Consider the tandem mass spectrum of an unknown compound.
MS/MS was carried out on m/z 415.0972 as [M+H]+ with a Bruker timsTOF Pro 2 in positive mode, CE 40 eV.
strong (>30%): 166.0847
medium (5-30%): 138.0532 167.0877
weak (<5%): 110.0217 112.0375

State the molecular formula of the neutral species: C15H21F3N2O4S2. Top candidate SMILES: CS(=O)(=O)c1ccc(NC2CCCN(CC(F)(F)F)C2)c(S(C)(=O)=O)c1.
